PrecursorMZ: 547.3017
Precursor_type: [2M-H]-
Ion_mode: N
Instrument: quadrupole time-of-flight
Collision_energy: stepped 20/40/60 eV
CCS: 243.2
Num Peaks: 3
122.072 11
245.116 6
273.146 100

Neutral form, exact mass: 274.1542. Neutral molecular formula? C13H18N6O. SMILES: CCOc1cc(N2CCC(c3nnc[nH]3)CC2)ncn1.
